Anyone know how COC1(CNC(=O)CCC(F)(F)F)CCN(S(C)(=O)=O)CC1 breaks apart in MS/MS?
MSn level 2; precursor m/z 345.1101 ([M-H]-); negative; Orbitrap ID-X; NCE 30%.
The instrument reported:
305.0975(100)
146.0606(93)
99.0120(52)
93.9962(45)
325.1039(45)
118.0657(44)
226.0539(41)
221.1291(39)
258.0803(39)
78.9853(31)
273.0712(27)
285.0915(24)
